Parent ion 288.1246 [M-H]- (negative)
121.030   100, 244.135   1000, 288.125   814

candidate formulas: C16H19NO4 (+1.6 ppm), C10H20N5O3P (+5.2 ppm), C17H20FNS (+6.3 ppm), C6H21Cl2N9 (+7.5 ppm), C6H18ClF2N9 (-8.0 ppm); 21 CHNOPSFCl formulas within 10 ppm
formula: C16H19NO4
fragments: 244.135 C15H18NO2-, 121.030 C7H5O2-
neutral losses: CO2 (carbon dioxide) to 244.135
groups: carboxylic acid; amide; benzene ring; morpholine
smiles: O1CCN(C(=O)c2cccc(C(=O)O)c2)C2CCCCC12
instrument: Bruker timsTOF Pro 2
collision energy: stepped 20/40/60 eV
ccs: 176.6
